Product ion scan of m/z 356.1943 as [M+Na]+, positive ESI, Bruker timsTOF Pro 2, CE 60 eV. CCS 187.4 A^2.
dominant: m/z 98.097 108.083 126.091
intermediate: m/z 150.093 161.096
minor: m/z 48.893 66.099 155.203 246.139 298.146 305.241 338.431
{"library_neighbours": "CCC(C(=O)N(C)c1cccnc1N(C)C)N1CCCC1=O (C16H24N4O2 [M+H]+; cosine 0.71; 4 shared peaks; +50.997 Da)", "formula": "C18H27N3O3", "smiles": "O=C(NC1CC1)C(O)C1CCN(Cc2noc3c2CCCC3)CC1"}
